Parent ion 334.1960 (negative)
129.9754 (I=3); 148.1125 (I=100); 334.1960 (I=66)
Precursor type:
[M-H]-
Candidate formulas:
C18H29N3OS (+0.4 ppm), C10H25N9O4 (+1.0 ppm), C13H24F3N7 (-3.7 ppm), C16H34NO2PS (-4.5 ppm), C23H26FN (-4.9 ppm); 10 CHNOPSFCl formulas within 5 ppm
What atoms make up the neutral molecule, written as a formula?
C18H29N3OS
What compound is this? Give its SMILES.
CCCCc1ccc(NC(=S)NCCCN2CCOCC2)cc1
MS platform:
Orbitrap ID-X
Collision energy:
20% (normalized)
